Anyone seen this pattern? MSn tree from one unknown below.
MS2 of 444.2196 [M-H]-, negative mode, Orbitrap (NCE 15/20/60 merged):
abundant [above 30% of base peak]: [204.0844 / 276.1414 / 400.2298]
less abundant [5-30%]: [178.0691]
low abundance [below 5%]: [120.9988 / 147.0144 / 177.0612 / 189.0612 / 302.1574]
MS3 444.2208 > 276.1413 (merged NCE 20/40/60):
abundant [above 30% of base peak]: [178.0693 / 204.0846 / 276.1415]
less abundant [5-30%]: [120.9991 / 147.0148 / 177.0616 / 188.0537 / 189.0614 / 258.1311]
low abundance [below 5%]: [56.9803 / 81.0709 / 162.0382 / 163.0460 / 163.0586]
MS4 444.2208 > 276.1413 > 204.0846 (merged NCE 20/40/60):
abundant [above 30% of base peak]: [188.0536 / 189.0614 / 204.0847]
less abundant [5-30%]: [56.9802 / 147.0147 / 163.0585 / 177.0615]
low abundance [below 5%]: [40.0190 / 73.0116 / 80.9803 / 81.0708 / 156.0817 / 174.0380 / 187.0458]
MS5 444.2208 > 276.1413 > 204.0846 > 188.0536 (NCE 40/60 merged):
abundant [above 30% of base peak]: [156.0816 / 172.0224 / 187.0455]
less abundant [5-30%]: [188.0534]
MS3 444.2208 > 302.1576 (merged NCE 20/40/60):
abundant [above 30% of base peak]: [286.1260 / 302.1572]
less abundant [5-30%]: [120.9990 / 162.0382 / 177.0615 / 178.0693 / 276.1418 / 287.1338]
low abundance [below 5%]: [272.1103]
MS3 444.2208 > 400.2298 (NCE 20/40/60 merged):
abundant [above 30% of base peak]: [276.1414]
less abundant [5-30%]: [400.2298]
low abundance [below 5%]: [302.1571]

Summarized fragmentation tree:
C25H34NO4S- -(C9H12O3)-> C16H22NOS- -(C4H8O)-> C12H14NS- -(CH4)-> C11H10NS-
C25H34NO4S- -(C7H10O3)-> C18H24NOS-
C25H34NO4S- -(CO2)-> C24H34NO2S-
formula: C25H35NO4S
smiles: CC1CCC(C(=O)N(c2cc(C#CC(C)(C)C)sc2C(=O)O)C2CCC(O)CC2)CC1
name: Lomibuvir
